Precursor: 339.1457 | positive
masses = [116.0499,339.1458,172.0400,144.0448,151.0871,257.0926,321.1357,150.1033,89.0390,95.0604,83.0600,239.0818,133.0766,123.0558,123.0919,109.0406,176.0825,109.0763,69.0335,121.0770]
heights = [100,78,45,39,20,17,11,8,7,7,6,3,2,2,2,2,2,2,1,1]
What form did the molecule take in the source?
[M+H]+
Possible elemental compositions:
C9H20FN8O3P (+1.2 ppm), C18H18N4O3 (+1.6 ppm), C10H19F5N4O3 (+2.0 ppm), C11H15FN10O2 (+6.1 ppm), C15H19F5N2O (-9.9 ppm); 54 CHNOPSFCl formulas within 10 ppm
Based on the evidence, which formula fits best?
C18H18N4O3
Report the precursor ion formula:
C18H19N4O3+
Connectivity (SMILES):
Cn1nccc1C1OCCC1NC(=O)c1cc(O)nc2ccccc12
Instrument:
Bruker timsTOF Pro 2
CE:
20/40/60 eV combined
Collision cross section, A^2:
176.1
